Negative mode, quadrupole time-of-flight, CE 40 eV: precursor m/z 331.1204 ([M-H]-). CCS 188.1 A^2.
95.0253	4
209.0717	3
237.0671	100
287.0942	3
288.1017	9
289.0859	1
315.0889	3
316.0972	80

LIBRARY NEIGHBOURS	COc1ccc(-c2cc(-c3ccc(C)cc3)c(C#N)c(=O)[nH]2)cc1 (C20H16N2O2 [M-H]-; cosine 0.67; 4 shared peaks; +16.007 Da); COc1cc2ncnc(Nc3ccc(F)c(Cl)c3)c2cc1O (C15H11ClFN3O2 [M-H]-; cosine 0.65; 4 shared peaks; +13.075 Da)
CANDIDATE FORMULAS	C19H16N4O2 (+1.1 ppm), C15H25Cl2F3 (-2.6 ppm), C9H17FN10OS (-4.5 ppm), C9H23ClFN6O2P (-4.8 ppm); 67 CHNOPSFCl formulas within 10 ppm
FORMULA	C19H16N4O2
NEUTRAL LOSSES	CH3 (a methyl radical) to 316.0972
SMILES	COc1cc2nc(-c3ccc(Oc4cnccn4)cc3)[nH]c2cc1C
